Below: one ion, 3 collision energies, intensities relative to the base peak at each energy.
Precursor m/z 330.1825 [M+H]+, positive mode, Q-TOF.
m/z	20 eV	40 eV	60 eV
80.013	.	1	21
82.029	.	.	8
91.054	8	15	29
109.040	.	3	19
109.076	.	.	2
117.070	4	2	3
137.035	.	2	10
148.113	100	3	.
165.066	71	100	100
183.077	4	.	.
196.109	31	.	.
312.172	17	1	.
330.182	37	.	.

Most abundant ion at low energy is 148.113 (C10H14N+); at high energy it is 165.066 (C8H9N2O2+).
FORMULA: C18H23N3O3
SMILES: Cc1c(C(=O)N(C)C(CO)Cc2ccccc2)nn2c1OCCC2
